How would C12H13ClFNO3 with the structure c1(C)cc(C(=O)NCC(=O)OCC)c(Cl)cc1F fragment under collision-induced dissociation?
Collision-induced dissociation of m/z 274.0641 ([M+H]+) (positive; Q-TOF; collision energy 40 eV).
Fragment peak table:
strong (>30%): 143.006 [C7H5ClF+] 171.001 [C8H5ClFO+]
medium (5-30%): 107.030 [C7H4F+]
weak (<5%): 116.990
Ion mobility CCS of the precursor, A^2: 156.4
